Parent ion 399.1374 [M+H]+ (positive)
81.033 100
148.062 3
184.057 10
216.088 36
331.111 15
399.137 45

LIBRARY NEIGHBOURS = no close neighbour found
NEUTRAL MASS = 398.1303
FORMULA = C19H16F2N6O2
FRAGMENTS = 331.111 C15H13F2N6O+; 216.088 C10H10N5O+; 184.057 C9H8F2NO+; 81.033 C5H5O+
SMILES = O=C(NCCn1ncc2c(NCc3ccco3)ncnc21)c1ccc(F)cc1F
INSTRUMENT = Orbitrap ID-X
COLLISION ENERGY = NCE 20
